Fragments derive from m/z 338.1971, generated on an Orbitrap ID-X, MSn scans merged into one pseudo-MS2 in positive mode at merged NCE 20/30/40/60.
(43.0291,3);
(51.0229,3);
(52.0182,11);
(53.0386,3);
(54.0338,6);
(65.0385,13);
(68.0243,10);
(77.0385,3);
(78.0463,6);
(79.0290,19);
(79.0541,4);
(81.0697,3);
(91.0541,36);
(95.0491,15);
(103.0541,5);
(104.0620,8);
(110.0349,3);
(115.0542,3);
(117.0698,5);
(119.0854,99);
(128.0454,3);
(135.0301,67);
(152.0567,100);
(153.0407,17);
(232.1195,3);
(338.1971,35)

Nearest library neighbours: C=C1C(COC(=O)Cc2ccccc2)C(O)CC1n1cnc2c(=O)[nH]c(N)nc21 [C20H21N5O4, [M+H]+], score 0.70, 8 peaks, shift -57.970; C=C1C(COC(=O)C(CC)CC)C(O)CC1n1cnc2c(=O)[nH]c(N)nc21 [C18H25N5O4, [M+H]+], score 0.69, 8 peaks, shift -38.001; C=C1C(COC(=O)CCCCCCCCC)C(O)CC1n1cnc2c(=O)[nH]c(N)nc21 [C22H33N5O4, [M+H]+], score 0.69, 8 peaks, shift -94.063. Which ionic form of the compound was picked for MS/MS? [M+H]+. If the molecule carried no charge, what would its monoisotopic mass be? 337.1903. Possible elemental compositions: C11H24F5N5O (-0.8 ppm), C19H23N5O (-1.3 ppm), C16H24FN5O2 (-4.7 ppm); 11 CHNOPSFCl formulas within 5 ppm. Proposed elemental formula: C19H23N5O. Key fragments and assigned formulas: 152.0567 C5H6N5O+, 135.0301 C5H3N4O+, 119.0854 C9H11+. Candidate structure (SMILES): c1(C)cc(C)ccc1C1(CNc2nc3[nH]ncc3c(=O)[nH]2)CCCC1.
